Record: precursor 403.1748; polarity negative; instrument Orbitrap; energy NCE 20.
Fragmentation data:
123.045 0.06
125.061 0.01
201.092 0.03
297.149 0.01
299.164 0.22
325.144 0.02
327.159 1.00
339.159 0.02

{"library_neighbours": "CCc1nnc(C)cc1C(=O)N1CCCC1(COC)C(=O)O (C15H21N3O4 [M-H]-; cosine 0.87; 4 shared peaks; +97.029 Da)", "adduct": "[M+HCOO]-", "candidate_formulas": "C10H28ClN8O2P (+1.3 ppm), C16H27ClN4O3 (-1.6 ppm), C17H22N6O3 (+3.5 ppm), C21H26O5 (-4.0 ppm); 30 CHNOPSFCl formulas within 5 ppm", "formula": "C21H26O5", "fragments": "327.159 C20H23O4-, 299.164 C19H23O3-, 123.045 C7H7O2-", "class": "Lipids and lipid-like molecules > Steroids and steroid derivatives > Hydroxysteroids", "groups": "ketone, alcohol, steroid-type tetracycle", "smiles": "C12CCC(O)(C(=O)CO)C1(C)CC(=O)C1C2CCC2=CC(=O)C=CC21C", "name": "prednisone"}
